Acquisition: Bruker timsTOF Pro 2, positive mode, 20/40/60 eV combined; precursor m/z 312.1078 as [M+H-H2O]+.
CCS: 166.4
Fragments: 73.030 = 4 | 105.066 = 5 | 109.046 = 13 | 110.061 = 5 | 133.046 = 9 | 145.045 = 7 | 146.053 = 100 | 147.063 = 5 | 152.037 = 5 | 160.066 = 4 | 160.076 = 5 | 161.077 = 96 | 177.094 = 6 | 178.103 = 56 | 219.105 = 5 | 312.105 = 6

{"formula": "C15H20FNO4S", "rdbe": "6", "smiles": "CCS(=O)(=O)CC(=O)NCC1CCOC1c1ccc(F)cc1"}
